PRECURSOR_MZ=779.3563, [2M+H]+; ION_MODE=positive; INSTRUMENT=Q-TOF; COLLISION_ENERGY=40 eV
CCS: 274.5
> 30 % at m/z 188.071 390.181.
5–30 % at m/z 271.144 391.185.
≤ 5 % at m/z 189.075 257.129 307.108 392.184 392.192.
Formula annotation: C23H23N3O3
For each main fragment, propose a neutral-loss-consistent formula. 390.181 C23H24N3O3+, 271.144 C16H19N2O2+, 188.071 C11H10NO2+
Top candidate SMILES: O=C1CCCN1c1cccc(C(=O)N2CCCCC2c2nc3ccccc3o2)c1
